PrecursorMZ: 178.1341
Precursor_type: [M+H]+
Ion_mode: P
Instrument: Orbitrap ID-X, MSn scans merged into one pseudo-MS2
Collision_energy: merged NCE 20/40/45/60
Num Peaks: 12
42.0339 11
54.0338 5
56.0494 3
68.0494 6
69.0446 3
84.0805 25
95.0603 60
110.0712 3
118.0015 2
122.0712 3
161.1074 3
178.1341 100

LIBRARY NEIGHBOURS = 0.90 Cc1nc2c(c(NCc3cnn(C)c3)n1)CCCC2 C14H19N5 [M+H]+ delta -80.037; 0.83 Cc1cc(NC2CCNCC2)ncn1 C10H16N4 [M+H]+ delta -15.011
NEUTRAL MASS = 177.1266
FORMULA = C10H15N3
FRAGMENTS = 95.0603 C5H7N2+; 84.0805 C5H10N+; 68.0494 C4H6N+; 54.0338 C3H4N+; 42.0339 C2H4N+
SMILES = Cc1nccnc1N1CCCCC1
NAME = Modaline
